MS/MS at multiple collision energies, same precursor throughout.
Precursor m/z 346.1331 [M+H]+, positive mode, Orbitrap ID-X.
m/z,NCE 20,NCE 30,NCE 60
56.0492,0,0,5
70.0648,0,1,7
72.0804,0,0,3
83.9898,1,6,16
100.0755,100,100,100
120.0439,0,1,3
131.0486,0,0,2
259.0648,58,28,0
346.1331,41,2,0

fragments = 259.0648 C12H11N4OS+, 100.0755 C5H10NO+
formula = C16H19N5O2S
smiles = CCOc1ccccc1-c1nn2c(CN3CCOCC3)nnc2s1
name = 6-(2-ethoxyphenyl)-3-(morpholin-4-ylmethyl)[1,2,4]triazolo[3,4-b][1,3,4]thiadiazole
